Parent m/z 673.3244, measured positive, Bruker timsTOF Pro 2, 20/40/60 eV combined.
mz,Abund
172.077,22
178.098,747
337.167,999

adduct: [2M+H]+
formula: C19H20N4O2
precursor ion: C38H41N8O4+
fragments: 337.167 C19H21N4O2+, 178.098 C9H12N3O+
smiles: Cc1ccc(-c2cc(CN3CCc4nn(C)c(=O)cc4C3)on2)cc1
